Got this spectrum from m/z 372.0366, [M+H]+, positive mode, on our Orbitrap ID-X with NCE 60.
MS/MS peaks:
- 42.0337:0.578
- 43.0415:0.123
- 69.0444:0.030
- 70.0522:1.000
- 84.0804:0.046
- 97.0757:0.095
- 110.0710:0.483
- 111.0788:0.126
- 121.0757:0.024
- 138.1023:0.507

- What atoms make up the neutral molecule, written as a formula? C14H18BrN3O2S
- Give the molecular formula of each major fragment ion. 138.1023 C7H12N3+, 111.0788 C5H9N3+, 110.0710 C5H8N3+, 97.0757 C5H9N2+
- What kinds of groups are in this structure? sulfonamide; benzene ring; pyrazole; aryl bromide
- Structure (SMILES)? Cc1nn(C(C)C)c(C)c1NS(=O)(=O)c1ccc(Br)cc1
